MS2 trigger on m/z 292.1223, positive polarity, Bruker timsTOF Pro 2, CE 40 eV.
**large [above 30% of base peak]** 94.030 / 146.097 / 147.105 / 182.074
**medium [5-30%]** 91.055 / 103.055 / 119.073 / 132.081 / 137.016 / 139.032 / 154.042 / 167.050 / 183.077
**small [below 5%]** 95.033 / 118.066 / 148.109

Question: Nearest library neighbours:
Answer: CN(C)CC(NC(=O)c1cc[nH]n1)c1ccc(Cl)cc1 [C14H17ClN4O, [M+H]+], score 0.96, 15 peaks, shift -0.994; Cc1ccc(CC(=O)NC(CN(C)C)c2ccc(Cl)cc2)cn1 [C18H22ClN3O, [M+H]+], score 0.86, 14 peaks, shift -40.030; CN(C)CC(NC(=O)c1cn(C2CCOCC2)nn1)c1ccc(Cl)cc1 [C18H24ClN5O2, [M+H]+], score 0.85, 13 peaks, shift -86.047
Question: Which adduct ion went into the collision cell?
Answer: [M+H]+
Question: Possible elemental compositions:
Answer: C13H23ClNO2P (-1.6 ppm), C15H18ClN3O (+4.1 ppm), C9H17N5O6 (-9.8 ppm); 27 CHNOPSFCl formulas within 10 ppm
Question: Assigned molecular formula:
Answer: C15H18ClN3O
Question: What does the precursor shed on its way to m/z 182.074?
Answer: C5H6N2O
Question: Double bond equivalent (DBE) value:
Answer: 8
Question: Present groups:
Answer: amide, tertiary amine, benzene ring, aryl chloride
Question: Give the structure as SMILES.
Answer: CN(C)CC(NC(=O)c1ccc[nH]1)c1ccc(Cl)cc1
Question: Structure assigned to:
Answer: N-[1-(4-chlorophenyl)-2-(dimethylamino)ethyl]-1H-pyrrole-2-carboxamide
